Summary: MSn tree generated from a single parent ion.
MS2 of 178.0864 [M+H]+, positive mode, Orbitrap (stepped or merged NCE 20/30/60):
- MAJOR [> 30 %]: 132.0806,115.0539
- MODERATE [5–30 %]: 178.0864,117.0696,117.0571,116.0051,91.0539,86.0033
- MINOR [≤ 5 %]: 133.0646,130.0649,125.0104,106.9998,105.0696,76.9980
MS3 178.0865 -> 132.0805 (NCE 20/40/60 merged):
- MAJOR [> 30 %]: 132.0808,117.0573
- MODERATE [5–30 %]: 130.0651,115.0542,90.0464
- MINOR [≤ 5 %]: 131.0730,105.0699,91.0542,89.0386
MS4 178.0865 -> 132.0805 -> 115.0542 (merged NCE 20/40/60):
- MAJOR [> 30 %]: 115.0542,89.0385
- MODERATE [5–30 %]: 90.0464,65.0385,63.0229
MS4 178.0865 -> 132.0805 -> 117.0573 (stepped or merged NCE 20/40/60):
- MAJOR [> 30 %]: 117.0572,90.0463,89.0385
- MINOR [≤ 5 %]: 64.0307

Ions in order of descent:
C10H12NO2+ -(CH2O2)-> C9H10N+ -(H3N)-> C9H7+
C10H12NO2+ -(CH2O2)-> C9H10N+ -(CH3)-> C8H7N+
Identify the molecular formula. C10H11NO2. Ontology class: Organic acids and derivatives / Carboxylic acids and derivatives. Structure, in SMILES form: NC1(C(=O)O)Cc2ccccc2C1.
